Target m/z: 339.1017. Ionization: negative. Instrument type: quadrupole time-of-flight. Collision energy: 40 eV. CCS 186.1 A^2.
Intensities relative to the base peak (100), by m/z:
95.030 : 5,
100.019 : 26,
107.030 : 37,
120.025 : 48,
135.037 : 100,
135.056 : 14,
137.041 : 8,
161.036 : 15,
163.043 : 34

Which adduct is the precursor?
[M-H]-
Monoisotopic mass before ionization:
340.1084
Q: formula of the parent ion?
C16H12FN6O2-
For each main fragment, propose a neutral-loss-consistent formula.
163.043 C7H4FN4-, 161.036 C8H5N2O2-, 135.056 C7H7N2O-, 100.019 C7H2N-, 95.030 C6H4F-
State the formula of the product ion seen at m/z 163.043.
C7H4FN4-
Going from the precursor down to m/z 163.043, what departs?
C9H8N2O2
Top-ranked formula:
C16H13FN6O2
What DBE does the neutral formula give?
13
Functional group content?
amide, benzene ring, aryl fluoride
In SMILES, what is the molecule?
NC(=O)c1ccc(NC(=O)Cn2nnc(-c3cccc(F)c3)n2)cc1
Compound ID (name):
4-{2-[5-(3-fluorophenyl)-2H-1,2,3,4-tetrazol-2-yl]acetamido}benzamide
